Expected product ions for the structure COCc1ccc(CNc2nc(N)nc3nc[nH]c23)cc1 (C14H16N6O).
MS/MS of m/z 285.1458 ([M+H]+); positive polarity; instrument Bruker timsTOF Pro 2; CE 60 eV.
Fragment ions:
| m/z | rel. int. |
|---|---|
| 65.040 | 3 |
| 77.039 | 31 |
| 79.055 | 15 |
| 91.055 | 100 |
| 103.055 | 27 |
| 105.071 | 25 |
| 107.036 | 3 |
| 109.052 | 2 |
| 119.050 | 64 |
| 134.047 | 14 |
| 135.081 | 5 |
